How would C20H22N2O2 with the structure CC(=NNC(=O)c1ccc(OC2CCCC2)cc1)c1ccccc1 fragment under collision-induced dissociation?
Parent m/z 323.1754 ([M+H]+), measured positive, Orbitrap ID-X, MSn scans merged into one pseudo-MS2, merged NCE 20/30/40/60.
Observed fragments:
No.,ProductMz,Intensity,annotation
1,51.023,56,C4H3+
2,65.038,19,C5H5+
3,77.038,71,C6H5+
4,95.049,44,C6H7O+
5,105.045,17,
6,118.065,94,C8H8N+
7,121.028,42,C7H5O2+
8,141.070,7,C11H9+
9,161.071,14,C9H9N2O+
10,205.041,19,
11,255.113,46,C15H15N2O2+
12,323.175,100,C20H23N2O2+
